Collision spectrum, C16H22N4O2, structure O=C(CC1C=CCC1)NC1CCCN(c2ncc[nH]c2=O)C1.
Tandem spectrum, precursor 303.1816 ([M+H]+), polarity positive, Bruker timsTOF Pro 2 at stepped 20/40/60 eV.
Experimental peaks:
67.0545 12
69.0447 2
80.0495 2
84.0808 6
97.0399 5
112.0509 3
124.0510 27
126.0916 5
136.0509 4
137.0714 4
149.0717 2
150.0668 31
178.0982 100
192.1388 4
195.1248 20
196.1084 3
303.1823 93
CCS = 171.7
